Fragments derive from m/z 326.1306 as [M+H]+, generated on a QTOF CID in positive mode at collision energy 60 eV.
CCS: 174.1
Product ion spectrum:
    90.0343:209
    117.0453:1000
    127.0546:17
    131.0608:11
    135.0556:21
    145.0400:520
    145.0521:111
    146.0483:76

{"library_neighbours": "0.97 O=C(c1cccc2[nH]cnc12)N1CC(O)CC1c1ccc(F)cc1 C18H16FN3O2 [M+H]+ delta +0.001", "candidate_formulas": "C18H16FN3O2 (+2.1 ppm), C10H20FN5O4S (+4.1 ppm), C15H20FN3O2S (-8.3 ppm), C9H20ClN7O4 (-9.9 ppm); 46 CHNOPSFCl formulas within 10 ppm", "formula": "C18H16FN3O2", "fragments": "145.0521 C9H7NO+, 145.0400 C8H5N2O+, 117.0453 C7H5N2+", "smiles": "O=C(c1cccc2[nH]cnc12)N1CC(O)CC1c1cccc(F)c1", "name": "1-(1H-1,3-benzodiazole-4-carbonyl)-5-(3-fluorophenyl)pyrrolidin-3-ol"}
